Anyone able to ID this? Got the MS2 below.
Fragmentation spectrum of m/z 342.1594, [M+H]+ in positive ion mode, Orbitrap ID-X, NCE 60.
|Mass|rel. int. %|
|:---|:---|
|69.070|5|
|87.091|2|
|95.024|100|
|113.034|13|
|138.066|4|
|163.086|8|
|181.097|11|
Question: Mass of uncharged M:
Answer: 341.1522
Question: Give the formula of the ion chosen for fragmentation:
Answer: C14H24N5O3S+
Question: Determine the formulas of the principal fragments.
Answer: 163.086 C9H11N2O+, 138.066 C6H8N3O+, 95.024 C4H3N2O+, 69.070 C5H9+
Question: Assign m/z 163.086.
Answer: C9H11N2O+
Question: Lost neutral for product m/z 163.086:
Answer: C5H13N3O2S
Question: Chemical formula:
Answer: C14H23N5O3S
Question: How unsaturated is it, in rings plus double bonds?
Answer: 6
Question: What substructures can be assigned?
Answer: amide, sulfonamide, piperazine, pyrazole
Question: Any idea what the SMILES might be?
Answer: CNS(=O)(=O)N1CCN(C(=O)c2ccn(C3CCCC3)n2)CC1
